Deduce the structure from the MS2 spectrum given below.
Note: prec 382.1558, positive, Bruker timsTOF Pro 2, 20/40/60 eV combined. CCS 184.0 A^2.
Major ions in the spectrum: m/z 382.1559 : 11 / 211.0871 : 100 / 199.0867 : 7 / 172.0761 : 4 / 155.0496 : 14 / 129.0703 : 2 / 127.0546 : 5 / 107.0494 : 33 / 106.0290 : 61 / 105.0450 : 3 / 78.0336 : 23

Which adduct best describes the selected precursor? [M+H]+
Determine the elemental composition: C24H19N3O2
Write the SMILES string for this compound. O=C(Nc1ccc(CNC(=O)c2cccc3ccccc23)cc1)c1ccncc1
